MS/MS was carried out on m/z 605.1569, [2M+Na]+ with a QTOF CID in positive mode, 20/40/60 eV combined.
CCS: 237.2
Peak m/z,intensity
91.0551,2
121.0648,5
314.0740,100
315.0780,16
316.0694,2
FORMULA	C14H14FN3OS
SMILES	CCNc1nc(C(=O)N2CCc3c(F)cccc32)cs1
